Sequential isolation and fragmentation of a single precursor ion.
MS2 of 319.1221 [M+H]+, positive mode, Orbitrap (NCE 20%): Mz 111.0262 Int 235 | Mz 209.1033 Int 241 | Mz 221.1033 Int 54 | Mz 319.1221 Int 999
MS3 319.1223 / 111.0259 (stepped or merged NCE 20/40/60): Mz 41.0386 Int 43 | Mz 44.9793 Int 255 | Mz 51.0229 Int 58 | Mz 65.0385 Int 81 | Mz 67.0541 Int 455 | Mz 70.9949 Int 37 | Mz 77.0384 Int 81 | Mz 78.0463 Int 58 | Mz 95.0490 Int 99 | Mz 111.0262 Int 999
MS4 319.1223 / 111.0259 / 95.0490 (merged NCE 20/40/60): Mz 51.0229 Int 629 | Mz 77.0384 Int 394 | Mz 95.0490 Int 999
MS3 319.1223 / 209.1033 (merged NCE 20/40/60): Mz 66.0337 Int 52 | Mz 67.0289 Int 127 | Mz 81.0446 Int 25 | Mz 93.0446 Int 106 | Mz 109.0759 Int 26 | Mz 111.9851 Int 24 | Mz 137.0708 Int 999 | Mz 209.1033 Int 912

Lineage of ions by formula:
C15H19N4O2S+, minus C9H12N4O2 gives C6H7S+
C15H19N4O2S+, minus C6H6S gives C9H13N4O2+
What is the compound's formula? C15H18N4O2S. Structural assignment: O=C(NCCc1cccs1)c1cc(N2CCOCC2)ncn1.
